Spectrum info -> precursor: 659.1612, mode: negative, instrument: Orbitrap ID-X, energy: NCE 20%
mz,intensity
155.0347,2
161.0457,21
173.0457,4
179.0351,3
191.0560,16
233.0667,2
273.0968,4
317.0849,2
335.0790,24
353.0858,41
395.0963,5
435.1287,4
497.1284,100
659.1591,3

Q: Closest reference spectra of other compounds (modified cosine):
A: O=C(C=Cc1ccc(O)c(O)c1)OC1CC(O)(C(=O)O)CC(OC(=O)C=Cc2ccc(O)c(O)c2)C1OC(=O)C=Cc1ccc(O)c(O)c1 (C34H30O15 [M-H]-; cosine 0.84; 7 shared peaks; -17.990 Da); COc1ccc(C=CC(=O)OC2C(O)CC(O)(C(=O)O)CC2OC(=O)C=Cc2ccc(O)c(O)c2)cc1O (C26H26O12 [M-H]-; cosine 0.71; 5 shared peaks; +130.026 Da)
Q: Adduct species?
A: [M-H]-
Q: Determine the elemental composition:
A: C31H32O16
Q: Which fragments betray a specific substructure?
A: 191.0560 = quinate; 179.0351 = caffeate
Q: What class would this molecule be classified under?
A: Organic acids and derivatives > Carboxylic acids and derivatives > Pentacarboxylic acids and derivatives
Q: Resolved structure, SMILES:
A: O(C(=O)C=Cc1ccc(O)c(O)c1)C1CC(O)(C(=O)O)CC(OC(=O)C=Cc2ccc(O)c(O)c2)C1OC(=O)CC(C)(O)CC(=O)O
